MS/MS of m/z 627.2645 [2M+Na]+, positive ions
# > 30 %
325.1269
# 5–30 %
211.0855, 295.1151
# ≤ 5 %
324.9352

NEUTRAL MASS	302.1379
FORMULA	C15H18N4O3
FRAGMENTS	325.1269 C15H18N4NaO3+
RDBE	9
SMILES	CCCn1c(=O)n(Cc2nc(COC)no2)c2ccccc21
NAME	1-{[3-(methoxymethyl)-1,2,4-oxadiazol-5-yl]methyl}-3-propyl-2,3-dihydro-1H-1,3-benzodiazol-2-one
INSTRUMENT	Bruker timsTOF Pro 2
COLLISION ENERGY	60 eV
CCS	227.4
